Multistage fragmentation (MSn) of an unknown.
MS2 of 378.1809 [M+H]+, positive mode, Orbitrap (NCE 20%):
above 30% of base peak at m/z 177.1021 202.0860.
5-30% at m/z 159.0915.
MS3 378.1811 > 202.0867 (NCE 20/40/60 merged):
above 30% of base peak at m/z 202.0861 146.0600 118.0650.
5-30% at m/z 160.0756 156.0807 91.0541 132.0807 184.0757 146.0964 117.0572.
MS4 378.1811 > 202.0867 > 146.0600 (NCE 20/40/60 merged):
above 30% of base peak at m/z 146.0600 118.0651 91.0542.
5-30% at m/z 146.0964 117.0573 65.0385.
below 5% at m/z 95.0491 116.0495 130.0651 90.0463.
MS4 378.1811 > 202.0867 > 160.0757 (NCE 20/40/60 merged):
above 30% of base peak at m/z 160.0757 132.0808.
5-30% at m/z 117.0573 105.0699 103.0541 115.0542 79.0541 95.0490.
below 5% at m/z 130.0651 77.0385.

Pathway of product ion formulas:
C22H24N3O3+ -(C10H12N2O)-> C12H12NO2+ -(C3H4O)-> C9H8NO+
C22H24N3O3+ -(C10H12N2O)-> C12H12NO2+ -(C2H2O)-> C10H10NO+
1. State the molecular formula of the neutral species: C22H23N3O3
2. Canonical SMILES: O=C1Cc2cc(CCCC(=O)Nc3ccccc3N3CCCC3=O)ccc2N1
